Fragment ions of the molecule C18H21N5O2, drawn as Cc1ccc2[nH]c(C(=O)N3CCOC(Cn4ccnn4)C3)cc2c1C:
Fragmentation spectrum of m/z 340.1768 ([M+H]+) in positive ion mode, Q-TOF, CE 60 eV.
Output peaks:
MZ | Relative intensity | ion
172.076 | 0.26 | C11H10NO+
144.082 | 0.36 | C10H10N+
117.071 | 1.00 | 
115.055 | 0.07 | C9H7+
91.055 | 0.05 | 
Ion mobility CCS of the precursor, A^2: 183.1
